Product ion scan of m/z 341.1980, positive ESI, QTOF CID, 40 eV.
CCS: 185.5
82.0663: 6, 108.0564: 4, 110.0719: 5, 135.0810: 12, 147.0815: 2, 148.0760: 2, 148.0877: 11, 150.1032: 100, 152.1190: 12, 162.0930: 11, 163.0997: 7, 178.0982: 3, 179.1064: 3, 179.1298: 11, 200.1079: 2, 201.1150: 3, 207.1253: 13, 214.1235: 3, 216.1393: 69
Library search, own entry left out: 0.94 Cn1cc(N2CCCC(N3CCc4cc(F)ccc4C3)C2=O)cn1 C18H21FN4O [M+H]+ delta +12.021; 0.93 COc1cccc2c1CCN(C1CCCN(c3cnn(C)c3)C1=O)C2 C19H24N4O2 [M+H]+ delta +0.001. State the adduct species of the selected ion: [M+H]+. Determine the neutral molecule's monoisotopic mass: 340.1899. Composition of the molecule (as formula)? C19H24N4O2. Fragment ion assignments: 216.1393 C14H18NO+, 207.1253 C10H15N4O+, 150.1032 C8H12N3+. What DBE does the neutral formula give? 10. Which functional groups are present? lactam; methoxy; tertiary amine; benzene ring; pyrazole. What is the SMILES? COc1ccc2c(c1)CN(C1CCCN(c3cnn(C)c3)C1=O)CC2. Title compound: 3-(7-methoxy-1,2,3,4-tetrahydroisoquinolin-2-yl)-1-(1-methyl-1H-pyrazol-4-yl)piperidin-2-one.
